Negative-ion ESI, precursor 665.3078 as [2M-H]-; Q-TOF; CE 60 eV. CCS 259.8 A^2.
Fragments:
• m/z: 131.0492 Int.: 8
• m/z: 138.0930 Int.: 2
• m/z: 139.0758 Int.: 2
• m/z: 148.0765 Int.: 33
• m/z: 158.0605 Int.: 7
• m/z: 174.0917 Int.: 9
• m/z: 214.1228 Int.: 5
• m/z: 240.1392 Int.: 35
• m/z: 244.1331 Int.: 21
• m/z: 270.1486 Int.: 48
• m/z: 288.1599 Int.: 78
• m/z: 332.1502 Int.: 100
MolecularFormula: C18H23NO5
Q: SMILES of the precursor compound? O=C(CCc1ccccc1C(=O)O)NC1CC(O)C12CCOCC2
Substance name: 2-(2-{[(1R,3R)-3-hydroxy-7-oxaspiro[3.5]nonan-1-yl]carbamoyl}ethyl)benzoic acid
